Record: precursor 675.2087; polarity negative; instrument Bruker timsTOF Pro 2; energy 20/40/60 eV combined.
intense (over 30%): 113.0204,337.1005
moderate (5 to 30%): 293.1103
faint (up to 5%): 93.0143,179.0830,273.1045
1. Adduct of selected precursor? [2M-H]-
2. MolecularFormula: C16H16F2N2O4
3. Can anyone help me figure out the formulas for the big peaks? 337.1005 C16H15F2N2O4-; 93.0143 C6H2F-
4. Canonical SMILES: O=C(c1c(F)cccc1F)N1CCN(C(=O)C2(C(=O)O)CC2)CC1
